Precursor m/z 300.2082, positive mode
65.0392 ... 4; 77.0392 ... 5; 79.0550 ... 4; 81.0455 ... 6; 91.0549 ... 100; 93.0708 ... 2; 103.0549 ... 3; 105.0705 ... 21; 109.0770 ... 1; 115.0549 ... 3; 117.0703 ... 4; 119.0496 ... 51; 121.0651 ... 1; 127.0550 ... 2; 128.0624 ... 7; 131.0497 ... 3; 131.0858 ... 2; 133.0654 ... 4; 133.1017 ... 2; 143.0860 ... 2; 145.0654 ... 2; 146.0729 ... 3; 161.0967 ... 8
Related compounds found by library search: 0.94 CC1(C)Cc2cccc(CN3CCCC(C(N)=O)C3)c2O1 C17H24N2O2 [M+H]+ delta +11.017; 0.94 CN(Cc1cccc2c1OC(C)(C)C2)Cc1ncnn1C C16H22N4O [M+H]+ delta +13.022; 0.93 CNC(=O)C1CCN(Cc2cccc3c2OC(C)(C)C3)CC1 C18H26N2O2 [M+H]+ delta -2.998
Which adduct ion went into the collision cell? [M+H]+
Which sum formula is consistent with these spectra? C18H25N3O
Label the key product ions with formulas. 161.0967 C11H13O+; 128.0624 C10H8+; 119.0496 C8H7O+; 117.0703 C9H9+; 105.0705 C8H9+; 91.0549 C7H7+; 81.0455 C4H5N2+; 77.0392 C6H5+
List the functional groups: tertiary amine; benzene ring; pyrazole
Canonical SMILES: c1ccc2c(c1CN(C)Cc1ccnn1CC)OC(C)(C)C2
Name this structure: [(2,2-dimethyl-2,3-dihydro-1-benzofuran-7-yl)methyl][(1-ethyl-1H-pyrazol-5-yl)methyl]methylamine
Which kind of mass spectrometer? Bruker timsTOF Pro 2
CE: 60 eV
Collision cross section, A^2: 171.2
